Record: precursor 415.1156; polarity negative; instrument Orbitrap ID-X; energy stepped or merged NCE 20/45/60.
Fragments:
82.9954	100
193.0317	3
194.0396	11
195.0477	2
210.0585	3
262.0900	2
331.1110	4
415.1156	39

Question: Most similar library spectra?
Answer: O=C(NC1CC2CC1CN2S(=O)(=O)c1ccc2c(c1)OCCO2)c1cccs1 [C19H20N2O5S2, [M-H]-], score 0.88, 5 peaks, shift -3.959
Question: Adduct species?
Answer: [M-H]-
Question: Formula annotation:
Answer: C21H24N2O3S2
Question: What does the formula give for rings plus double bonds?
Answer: 11
Question: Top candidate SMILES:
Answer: O=C(NC1CC2CC1CN2S(=O)(=O)c1ccc2c(c1)CCCC2)c1cccs1
